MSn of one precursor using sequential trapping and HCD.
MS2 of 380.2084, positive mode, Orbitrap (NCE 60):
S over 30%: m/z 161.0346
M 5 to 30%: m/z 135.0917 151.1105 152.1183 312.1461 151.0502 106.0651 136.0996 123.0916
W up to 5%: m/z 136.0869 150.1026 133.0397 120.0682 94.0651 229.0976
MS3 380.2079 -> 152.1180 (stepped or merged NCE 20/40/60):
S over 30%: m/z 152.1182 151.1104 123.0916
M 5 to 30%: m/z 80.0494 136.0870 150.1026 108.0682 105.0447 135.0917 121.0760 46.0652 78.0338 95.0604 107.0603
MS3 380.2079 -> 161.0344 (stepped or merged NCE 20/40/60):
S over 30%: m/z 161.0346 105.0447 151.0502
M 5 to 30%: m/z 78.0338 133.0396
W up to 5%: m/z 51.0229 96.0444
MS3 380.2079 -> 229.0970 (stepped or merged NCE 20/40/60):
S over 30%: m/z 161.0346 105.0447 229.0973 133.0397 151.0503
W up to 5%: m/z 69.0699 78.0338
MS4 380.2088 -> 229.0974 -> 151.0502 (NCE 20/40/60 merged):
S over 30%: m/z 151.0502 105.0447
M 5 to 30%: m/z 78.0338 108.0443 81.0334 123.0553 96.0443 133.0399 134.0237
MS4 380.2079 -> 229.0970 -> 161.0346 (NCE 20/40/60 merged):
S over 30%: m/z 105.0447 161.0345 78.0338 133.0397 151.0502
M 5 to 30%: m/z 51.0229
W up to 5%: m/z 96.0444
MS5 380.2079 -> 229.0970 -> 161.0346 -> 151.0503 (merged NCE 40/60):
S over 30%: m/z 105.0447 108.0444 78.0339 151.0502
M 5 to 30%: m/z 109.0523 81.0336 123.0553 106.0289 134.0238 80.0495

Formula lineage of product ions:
C21H26N5O2+ -(C13H12N2O2)-> C8H14N3+
C21H26N5O2+ -(C13H21N3)-> C8H5N2O2+
C21H26N5O2+ -(C8H13N3)-> C13H13N2O2+ -(C5H8)-> C8H5N2O2+
Adduct: [M+H]+
Formula: C21H25N5O2
Name: 1-cyclopentyl-N-{[2-(dimethylamino)pyridin-4-yl]methyl}-2-oxo-2,3-dihydro-1H-1,3-benzodiazole-5-carboxamide
Smiles: CN(C)c1cc(CNC(=O)c2ccc3c(c2)[nH]c(=O)n3C2CCCC2)ccn1
